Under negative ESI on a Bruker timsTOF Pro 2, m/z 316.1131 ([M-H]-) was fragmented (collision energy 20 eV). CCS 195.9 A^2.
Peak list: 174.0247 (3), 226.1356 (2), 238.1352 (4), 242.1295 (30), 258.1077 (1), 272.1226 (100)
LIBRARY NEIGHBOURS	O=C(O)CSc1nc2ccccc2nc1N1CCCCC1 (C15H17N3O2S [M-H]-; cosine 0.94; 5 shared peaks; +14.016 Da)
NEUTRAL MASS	317.1198
FORMULA	C16H19N3O2S
FRAGMENTS	272.1226 C15H18N3S-
SMILES	N1(c2nc3ccccc3nc2SCC(=O)O)CCC(C)CC1
